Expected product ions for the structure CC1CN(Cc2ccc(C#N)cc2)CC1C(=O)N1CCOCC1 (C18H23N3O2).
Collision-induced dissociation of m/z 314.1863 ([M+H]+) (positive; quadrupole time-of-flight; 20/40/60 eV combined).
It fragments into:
W [<5%]	82.0661 [C5H8N+]	88.0766 [C4H10NO+]
M [5-30%]	83.0502 [C5H7O+]	89.0393 [C7H5+]	199.1240 [C13H15N2+]	227.1186 [C14H15N2O+]
S [>30%]	116.0502 [C8H6N+]	314.1871 [C18H24N3O2+]
Collision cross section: 182.1
